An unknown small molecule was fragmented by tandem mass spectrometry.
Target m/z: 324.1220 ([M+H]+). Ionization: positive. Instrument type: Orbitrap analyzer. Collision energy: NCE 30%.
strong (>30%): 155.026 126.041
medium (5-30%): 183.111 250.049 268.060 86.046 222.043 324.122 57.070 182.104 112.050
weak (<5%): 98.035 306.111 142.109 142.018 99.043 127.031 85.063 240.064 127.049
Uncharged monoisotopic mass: 323.1149. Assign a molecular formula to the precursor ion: C14H19ClN5O2+. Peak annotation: 268.060 C10H11ClN5O2+, 250.049 C10H9ClN5O+, 183.111 C7H13N5O+, 182.104 C7H12N5O+, 155.026 C8H8ClO+, 126.041 C3H4N5O+, 86.046 CH4N5+, 57.070 C4H9+. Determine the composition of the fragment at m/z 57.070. C4H9+. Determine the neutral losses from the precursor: C4H8 (butene) to 268.060. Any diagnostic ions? 57.070 = butyl cation. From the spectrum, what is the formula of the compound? C14H18ClN5O2. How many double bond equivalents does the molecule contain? 8. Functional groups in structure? amide; benzene ring; aryl chloride. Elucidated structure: n1(CCCC)nnc(NC(=O)COc2ccc(Cl)cc2C)n1.
